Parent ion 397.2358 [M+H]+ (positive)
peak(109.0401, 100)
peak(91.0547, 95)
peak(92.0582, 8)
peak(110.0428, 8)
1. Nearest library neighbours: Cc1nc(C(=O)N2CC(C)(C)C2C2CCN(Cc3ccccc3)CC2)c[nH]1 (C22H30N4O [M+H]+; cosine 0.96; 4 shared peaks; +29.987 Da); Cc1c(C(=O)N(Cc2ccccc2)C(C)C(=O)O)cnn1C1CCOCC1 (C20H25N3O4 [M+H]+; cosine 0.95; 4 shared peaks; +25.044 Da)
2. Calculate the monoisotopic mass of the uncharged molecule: 396.2274
3. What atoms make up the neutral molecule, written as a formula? C21H28N6O2
4. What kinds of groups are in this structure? amide; tertiary amine; urea; benzene ring; piperazine; pyrazole
5. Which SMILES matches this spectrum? Cn1cc(C(=O)N2CCN(C(=O)N3CCN(Cc4ccccc4)CC3)CC2)cn1
6. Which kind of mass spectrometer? Bruker timsTOF Pro 2
7. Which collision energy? 60 eV
8. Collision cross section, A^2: 191.6
